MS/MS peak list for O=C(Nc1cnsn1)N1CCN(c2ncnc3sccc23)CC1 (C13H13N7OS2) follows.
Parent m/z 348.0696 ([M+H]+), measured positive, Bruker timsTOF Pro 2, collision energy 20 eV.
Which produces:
178.0437 ; intensité 5.8 "C8H8N3S+"
221.0860 ; intensité 100.0 "C10H13N4S+"
247.0651 ; intensité 6.5 "C11H11N4OS+"
348.0702 ; intensité 28.5 "C13H14N7OS2+"
Ion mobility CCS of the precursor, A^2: 172.0
